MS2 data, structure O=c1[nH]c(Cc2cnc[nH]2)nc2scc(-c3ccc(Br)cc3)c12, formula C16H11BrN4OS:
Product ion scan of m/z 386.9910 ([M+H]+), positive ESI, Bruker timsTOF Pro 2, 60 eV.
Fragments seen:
81.045	999	C4H5N2+
201.025	805	C9H5N4S+
173.030	426
186.014	385
146.019	199
108.056	170
172.023	166
174.015	164
172.017	111
213.024	108	C10H5N4S+
291.044	81	C16H9N3OS+
168.045	61
140.049	59
290.035	48
146.014	46
109.038	46
240.033	41
158.017	35
172.027	34
262.051	31
CCS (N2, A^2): 185.2
